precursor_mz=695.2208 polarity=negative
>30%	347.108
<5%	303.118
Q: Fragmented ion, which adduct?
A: [2M-H]-
Q: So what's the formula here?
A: C17H20N2O4S
Q: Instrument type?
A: Bruker timsTOF Pro 2
Q: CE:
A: 20 eV
Q: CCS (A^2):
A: 252.1
